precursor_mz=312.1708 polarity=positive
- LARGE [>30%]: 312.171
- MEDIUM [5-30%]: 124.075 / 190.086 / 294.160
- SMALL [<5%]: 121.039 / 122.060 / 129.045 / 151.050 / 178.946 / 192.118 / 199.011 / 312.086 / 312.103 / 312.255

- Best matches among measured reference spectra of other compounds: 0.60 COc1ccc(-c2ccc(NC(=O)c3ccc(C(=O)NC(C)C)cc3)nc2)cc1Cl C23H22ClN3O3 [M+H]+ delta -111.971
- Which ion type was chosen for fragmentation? [M+H]+
- Anyone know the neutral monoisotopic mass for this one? 311.1634
- Anyone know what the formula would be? C18H21N3O2
- Interpreted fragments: 294.160 C18H20N3O+, 190.086 C11H12NO2+
- Write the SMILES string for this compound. Cc1cc(C)nc(NC(=O)c2ccc(C(=O)NC(C)C)cc2)c1
- MS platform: Orbitrap ID-X
- Energy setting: 20% (normalized)
